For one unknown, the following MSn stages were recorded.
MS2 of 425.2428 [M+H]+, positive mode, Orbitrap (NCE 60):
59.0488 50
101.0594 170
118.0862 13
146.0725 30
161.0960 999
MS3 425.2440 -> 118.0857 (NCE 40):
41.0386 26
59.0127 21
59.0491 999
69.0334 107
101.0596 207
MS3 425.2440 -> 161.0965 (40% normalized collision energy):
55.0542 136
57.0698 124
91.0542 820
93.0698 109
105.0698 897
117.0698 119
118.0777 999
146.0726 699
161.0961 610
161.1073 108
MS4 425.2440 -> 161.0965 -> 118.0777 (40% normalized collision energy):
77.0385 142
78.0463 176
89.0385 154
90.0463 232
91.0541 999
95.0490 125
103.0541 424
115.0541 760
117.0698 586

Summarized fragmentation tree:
C25H33N2O4+ -(C20H21NO2)-> C5H12NO2+
C25H33N2O4+ -(C14H20N2O3)-> C11H13O+ -(C2H3O)-> C9H10+
1. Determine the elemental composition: C25H32N2O4
2. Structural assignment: COC(=O)CCCNC(=O)C(Cc1ccccc1)NC(=O)c1ccc(C(C)(C)C)cc1
